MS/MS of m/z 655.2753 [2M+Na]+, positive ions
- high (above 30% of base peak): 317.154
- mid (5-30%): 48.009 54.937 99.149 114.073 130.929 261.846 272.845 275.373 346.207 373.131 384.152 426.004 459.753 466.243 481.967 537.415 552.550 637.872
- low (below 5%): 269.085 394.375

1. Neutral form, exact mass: 316.1423
2. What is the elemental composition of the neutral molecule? C17H20N2O4
3. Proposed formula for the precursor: C34H40N4NaO8+
4. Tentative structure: c1cc(OCC)cc(C(N)=O)c1NC(=O)c1ccoc1CCC
5. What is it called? N-(2-carbamoyl-4-ethoxyphenyl)-2-propylfuran-3-carboxamide
6. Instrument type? Bruker timsTOF Pro 2
7. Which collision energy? 20/40/60 eV combined
8. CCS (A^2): 241.6
